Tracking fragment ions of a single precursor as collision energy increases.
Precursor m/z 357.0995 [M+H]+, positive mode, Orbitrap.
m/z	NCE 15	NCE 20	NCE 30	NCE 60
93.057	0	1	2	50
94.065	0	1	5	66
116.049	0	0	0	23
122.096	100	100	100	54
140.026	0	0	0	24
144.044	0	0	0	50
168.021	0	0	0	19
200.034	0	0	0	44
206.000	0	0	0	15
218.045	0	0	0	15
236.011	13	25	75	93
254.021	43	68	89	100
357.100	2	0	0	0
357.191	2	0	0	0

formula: C19H17ClN2O3
smiles: CCN(C(=O)c1c(O)c2c(Cl)cccc2n(C)c1=O)c1ccccc1
name: Laquinimod
